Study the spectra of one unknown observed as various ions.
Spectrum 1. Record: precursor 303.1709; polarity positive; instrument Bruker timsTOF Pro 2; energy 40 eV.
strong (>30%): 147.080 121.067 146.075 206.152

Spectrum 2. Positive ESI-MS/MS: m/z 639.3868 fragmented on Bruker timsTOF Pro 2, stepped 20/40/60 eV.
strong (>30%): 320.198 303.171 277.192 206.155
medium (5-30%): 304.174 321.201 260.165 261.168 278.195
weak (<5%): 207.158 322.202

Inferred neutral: 319.1902 from 303.1709 as [M+H-NH3]+; 319.1898 from 639.3868 as [2M+H]+
- What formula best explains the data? C17H25N3O3
- Assign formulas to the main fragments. from the [2M+H]+ precursor, 320.198 C17H26N3O3+, 303.171 C17H23N2O3+, 277.192 C16H25N2O2+, 260.165 C16H22NO2+, 206.155 C13H20NO+
- Predicted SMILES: COc1cccc(CC2CCN(C(=O)CCNC(N)=O)CC2)c1
